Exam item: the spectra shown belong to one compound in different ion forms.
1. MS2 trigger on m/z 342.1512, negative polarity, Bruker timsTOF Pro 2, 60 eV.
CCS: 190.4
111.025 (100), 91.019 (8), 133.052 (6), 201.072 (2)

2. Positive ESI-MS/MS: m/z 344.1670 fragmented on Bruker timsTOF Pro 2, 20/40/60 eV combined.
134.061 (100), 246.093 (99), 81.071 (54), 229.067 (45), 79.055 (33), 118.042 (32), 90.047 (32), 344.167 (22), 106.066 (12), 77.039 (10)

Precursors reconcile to 343.1585 from 342.1512 as [M-H]-; 343.1597 from 344.1670 as [M+H]+.
FORMULA	C20H22FNO3
FRAGMENTS	from the [M-H]- precursor, 133.052 C8H7NO-, 111.025 C6H4FO-, 91.019 C6H3O-
SMILES	O=C(NC(CCO)C1CC1)c1cccc(COc2cccc(F)c2)c1
NAME	N-(1-cyclopropyl-3-hydroxypropyl)-3-[(3-fluorophenoxy)methyl]benzamide
